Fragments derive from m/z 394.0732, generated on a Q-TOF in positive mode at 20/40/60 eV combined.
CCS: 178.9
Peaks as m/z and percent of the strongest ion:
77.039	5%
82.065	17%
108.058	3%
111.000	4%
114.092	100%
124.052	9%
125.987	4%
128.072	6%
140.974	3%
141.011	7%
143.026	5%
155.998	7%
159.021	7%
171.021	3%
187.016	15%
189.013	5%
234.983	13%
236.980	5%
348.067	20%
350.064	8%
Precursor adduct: [M+H]+. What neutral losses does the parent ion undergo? CH2O2 (formic acid (or H2O + CO)) to 348.067. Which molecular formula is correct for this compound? C15H20ClNO7S. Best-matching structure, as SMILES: COCC1(C(=O)O)CCCN1S(=O)(=O)c1cc(Cl)c(OC)cc1OC.
